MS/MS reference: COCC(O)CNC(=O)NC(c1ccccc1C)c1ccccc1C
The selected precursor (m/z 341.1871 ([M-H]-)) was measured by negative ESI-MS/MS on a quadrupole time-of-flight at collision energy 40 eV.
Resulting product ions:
strong (>30%): 115.027 116.050 221.085
medium (5-30%): 91.055 98.026 104.072 130.051 157.077
weak (<5%): 70.031 72.044 87.033 102.035 102.054 106.067 129.067 130.045 179.084 195.116 235.125 236.107
CCS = 186.9
